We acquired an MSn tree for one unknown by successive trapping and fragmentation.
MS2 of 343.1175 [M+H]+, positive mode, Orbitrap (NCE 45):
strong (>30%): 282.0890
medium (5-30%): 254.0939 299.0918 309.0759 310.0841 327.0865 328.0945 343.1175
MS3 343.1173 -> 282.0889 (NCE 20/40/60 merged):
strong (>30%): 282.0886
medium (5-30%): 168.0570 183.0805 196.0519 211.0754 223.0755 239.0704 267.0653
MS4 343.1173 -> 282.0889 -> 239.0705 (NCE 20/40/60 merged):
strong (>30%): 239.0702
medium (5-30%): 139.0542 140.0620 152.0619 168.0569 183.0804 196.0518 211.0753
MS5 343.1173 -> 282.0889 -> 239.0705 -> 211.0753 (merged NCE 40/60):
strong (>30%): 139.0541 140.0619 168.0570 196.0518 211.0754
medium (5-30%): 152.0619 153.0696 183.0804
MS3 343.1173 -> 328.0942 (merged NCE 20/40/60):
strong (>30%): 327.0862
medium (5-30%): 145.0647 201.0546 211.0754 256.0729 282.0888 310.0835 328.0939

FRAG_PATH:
C19H19O6+ -(C2H5O2)-> C17H14O4+ -(C2H3O)-> C15H11O3+ -(CO)-> C14H11O2+
C19H19O6+ -(CH3)-> C18H16O6+
FORMULA	C19H18O6
SMILES	COc1ccc(-c2oc3cc(OC)cc(OC)c3c(=O)c2OC)cc1
NAME	Tetramethylkaempferol
